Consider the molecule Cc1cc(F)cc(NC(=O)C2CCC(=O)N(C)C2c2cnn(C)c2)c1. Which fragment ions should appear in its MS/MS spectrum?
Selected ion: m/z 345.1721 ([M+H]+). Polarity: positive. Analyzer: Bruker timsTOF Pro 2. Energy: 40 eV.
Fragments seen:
147.056 999 C8H7N2O+
139.032 152
200.080 139 C11H10N3O+
Collision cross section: 212.5
